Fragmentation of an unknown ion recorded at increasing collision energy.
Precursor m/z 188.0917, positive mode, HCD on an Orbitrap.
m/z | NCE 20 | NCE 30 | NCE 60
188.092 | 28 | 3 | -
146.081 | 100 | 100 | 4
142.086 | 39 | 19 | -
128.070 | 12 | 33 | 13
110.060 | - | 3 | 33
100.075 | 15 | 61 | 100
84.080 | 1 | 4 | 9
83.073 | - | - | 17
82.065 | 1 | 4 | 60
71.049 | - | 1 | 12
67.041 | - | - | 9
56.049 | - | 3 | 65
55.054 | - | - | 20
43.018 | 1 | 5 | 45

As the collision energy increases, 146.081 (C6H12NO3+) gives way to 100.075 (C5H10NO+) as the dominant ion.
Adduct: [M+H]+
Fragments: 146.081 C6H12NO3+; 142.086 C7H12NO2+; 128.070 C6H10NO2+; 110.060 C6H8NO+; 100.075 C5H10NO+; 83.073 C5H9N+; 82.065 C5H8N+; 71.049 C4H7O+
Formula: C8H13NO4
Smiles: CC(=O)N1CCCC(O)(C(=O)O)C1
